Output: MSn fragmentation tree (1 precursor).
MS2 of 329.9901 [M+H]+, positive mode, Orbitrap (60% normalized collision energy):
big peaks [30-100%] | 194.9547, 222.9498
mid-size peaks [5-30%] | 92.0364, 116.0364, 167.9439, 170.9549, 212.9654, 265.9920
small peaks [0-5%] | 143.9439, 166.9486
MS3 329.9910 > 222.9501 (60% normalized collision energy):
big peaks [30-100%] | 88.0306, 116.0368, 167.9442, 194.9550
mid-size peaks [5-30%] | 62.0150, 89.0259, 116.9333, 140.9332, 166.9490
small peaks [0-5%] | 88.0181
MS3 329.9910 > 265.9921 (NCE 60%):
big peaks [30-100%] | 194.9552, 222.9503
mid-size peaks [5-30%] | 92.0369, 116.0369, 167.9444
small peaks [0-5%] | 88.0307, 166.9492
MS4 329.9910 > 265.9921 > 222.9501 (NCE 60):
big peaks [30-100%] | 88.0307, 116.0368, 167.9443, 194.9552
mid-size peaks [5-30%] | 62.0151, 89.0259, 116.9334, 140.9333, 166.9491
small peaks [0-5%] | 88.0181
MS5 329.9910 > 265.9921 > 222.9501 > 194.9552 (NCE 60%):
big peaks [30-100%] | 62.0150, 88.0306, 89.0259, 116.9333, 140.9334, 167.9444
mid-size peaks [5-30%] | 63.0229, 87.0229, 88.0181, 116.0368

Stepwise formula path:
C11H13BrN3O2S+ -(C3H9NOS)-> C8H4BrN2O+
C11H13BrN3O2S+ -(CH4OS)-> C10H9BrN3O+ -(C2H5N)-> C8H4BrN2O+ -(CO)-> C7H4BrN2+
What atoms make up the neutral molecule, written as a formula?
C11H12BrN3O2S
Propose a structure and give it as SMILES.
C[S+]([O-])CCNC(=O)c1ccc2c(Br)cnn2c1
